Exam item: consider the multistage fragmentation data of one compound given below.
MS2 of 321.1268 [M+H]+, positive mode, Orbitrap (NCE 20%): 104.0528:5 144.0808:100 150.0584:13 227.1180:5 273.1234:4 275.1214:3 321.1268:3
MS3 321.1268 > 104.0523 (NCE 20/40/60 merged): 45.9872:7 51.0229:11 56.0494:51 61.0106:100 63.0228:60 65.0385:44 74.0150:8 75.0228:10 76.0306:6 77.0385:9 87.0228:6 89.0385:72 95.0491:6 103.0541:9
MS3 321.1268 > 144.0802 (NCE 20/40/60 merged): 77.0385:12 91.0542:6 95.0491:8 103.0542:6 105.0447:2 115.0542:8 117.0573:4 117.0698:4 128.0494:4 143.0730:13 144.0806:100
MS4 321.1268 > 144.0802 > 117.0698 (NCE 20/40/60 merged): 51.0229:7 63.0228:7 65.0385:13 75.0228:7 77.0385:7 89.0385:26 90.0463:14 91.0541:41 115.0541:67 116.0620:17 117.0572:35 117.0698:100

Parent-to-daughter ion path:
C16H21N2O3S+ -(C12H11NO3)-> C4H10NS+
C16H21N2O3S+ -(C6H11NO3S)-> C10H10N+ -(CHN)-> C9H9+
Formula: C16H20N2O3S
Class: Organic acids and derivatives / Carboxylic acids and derivatives
Smiles: CSCCC(NC(=O)Cc1c(C)[nH]c2ccccc12)C(=O)O
